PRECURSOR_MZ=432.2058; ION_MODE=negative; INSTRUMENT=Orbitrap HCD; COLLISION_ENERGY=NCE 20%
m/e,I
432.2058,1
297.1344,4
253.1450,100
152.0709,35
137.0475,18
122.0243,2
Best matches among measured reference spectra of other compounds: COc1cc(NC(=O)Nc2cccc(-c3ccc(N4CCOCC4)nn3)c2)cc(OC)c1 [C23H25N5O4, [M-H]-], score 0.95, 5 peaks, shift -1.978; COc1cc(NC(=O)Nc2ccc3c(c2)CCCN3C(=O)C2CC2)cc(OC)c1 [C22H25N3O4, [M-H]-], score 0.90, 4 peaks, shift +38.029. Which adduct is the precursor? [M-H]-. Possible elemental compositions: C16H32ClN9OS (-1.9 ppm), C18H35ClF3N3OS (-2.5 ppm), C24H27N5O3 (+3.9 ppm), C17H37Cl2N3O5 (+4.7 ppm); 57 CHNOPSFCl formulas within 5 ppm. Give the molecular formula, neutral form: C24H27N5O3. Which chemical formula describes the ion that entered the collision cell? C24H26N5O3-. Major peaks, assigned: 253.1450 C15H17N4-. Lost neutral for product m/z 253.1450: C9H9NO3. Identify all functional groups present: methoxy, urea, benzene ring, piperidine. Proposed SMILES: COc1ccc(NC(=O)Nc2cccc(-c3ccc(N4CCCCC4)nn3)c2)c(OC)c1. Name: 3-(2,4-DIMETHOXYPHENYL)-1-{3-[6-(PIPERIDIN-1-YL)PYRIDAZIN-3-YL]PHENYL}UREA.
